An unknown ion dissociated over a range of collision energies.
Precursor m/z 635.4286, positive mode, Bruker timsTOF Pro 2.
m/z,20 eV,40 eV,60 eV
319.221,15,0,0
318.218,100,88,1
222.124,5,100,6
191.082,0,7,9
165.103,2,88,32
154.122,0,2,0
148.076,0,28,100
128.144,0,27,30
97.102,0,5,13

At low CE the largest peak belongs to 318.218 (C18H28N3O2+); by high CE, 148.076 (C9H10NO+) is largest.
By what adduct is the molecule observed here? [2M+H]+
Note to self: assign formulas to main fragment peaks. 318.218 C18H28N3O2+; 222.124 C11H16N3O2+; 165.103 C9H13N2O+; 148.076 C9H10NO+; 128.144 C8H18N+; 97.102 C7H13+
Formula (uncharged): C18H27N3O2
What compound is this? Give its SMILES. CC(=O)Nc1cccc(CNC(=O)N(C)C2CCCCCC2)c1
